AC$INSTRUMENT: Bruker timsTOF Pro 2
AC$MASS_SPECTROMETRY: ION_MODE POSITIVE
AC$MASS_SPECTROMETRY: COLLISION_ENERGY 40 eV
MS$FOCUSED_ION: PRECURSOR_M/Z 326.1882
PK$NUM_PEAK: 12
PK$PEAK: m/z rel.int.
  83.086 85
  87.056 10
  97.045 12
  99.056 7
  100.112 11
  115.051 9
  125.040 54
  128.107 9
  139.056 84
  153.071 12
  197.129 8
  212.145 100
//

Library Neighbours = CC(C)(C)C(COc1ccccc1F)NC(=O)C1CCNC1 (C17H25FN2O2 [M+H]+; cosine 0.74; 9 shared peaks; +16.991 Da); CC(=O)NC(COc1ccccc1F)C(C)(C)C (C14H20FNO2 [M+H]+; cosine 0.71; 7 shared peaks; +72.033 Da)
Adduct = [M+H]+
Formula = C16H24FN3O3
Fragments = 212.145 C12H19FNO+; 139.056 C8H8FO+; 125.040 C7H6FO+; 97.045 C6H6F+; 83.086 C6H11+
Groups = amide, urea, benzene ring, aryl fluoride
Smiles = CC(NC(N)=O)C(=O)NC(COc1ccccc1F)C(C)(C)C
